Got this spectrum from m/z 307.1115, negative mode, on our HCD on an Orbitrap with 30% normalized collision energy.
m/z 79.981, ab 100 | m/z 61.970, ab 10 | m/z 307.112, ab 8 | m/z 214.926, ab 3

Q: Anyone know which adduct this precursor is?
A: [M-H]-
Q: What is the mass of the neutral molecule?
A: 308.1195
Q: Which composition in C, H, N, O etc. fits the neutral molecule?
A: C15H20N2O3S
Q: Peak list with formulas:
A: 79.981 H2NO2S-; 61.970 NOS-
Q: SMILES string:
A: Cc1cccc(C2(C(=O)N3CCC(S(N)(=O)=O)C3)CC2)c1
Q: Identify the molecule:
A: 1-[1-(3-methylphenyl)cyclopropanecarbonyl]pyrrolidine-3-sulfonamide
